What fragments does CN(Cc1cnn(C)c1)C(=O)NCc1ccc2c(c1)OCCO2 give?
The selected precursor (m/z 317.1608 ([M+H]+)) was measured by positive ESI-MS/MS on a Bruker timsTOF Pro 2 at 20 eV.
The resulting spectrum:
short [<5%]: 178.0862; 235.1107
medium [5-30%]: 83.0596; 95.0611; 138.0660; 236.1121
tall [>30%]: 149.0605; 317.1602
Collision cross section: 173.2
